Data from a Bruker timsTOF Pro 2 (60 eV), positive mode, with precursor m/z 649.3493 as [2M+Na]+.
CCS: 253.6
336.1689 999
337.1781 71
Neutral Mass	313.1790
Formula	C18H23N3O2
